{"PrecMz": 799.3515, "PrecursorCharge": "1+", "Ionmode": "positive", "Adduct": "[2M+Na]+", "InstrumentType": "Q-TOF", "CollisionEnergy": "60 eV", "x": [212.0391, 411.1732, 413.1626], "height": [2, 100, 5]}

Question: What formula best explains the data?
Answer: C21H28N2O3S
Question: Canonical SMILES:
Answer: CC(=O)Nc1cc(S(=O)(=O)NCC(Cc2ccccc2)C(C)C)ccc1C
Question: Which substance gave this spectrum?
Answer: N-{5-[(2-benzyl-3-methylbutyl)sulfamoyl]-2-methylphenyl}acetamide
